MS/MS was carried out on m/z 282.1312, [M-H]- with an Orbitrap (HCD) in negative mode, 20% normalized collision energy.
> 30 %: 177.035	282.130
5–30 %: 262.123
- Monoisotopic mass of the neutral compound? 283.1384
- Molecular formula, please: C15H19F2NO2
- Structure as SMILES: CC(C)(C)N1CC(C(=O)O)C(c2ccc(F)cc2F)C1
